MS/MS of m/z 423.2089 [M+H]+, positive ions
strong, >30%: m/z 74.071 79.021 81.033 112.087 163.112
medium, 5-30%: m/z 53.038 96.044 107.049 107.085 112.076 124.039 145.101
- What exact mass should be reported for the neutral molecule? 422.2026
- Suggest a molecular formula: C17H26N8O5
- Identify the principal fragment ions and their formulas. 112.087 C5H10N3+, 81.033 C5H5O+, 74.071 C2H8N3+
- MS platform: Orbitrap ID-X
- Collision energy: NCE 60%
